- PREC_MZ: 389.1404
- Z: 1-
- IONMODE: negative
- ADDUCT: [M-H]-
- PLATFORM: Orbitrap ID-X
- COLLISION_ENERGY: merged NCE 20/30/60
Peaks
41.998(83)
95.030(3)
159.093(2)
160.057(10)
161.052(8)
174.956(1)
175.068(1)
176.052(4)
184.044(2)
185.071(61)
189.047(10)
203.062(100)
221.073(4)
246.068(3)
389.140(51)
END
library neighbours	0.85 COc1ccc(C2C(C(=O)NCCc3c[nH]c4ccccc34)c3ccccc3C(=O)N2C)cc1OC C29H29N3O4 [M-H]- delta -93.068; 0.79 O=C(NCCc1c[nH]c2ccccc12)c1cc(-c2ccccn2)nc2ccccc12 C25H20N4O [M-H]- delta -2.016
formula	C22H19FN4O2
precursor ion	C22H18FN4O2-
fragments	203.062 C11H8FN2O-, 185.071 C11H9N2O-, 41.998 CNO-
diagnostic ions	41.998 = cyanate
smiles	N(CCc1c[nH]c2ccccc12)C(=O)Cn1cnc(-c2ccc(F)cc2)cc1=O
